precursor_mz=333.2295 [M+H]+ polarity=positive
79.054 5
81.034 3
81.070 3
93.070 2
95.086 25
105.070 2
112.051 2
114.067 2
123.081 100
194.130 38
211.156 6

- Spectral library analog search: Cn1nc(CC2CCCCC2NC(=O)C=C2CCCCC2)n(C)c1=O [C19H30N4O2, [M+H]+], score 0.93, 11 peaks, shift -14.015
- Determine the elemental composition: C18H28N4O2
- Which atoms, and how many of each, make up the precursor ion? C18H29N4O2+
- Which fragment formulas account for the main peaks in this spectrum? 211.156 C10H19N4O+; 194.130 C10H16N3O+; 123.081 C8H11O+; 95.086 C7H11+; 79.054 C6H7+
- Write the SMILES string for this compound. Cn1c(CC2CCCCC2NC(=O)C=C2CCCCC2)n[nH]c1=O
- Which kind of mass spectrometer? Bruker timsTOF Pro 2
- Which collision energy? 40 eV
- CCS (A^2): 190.8
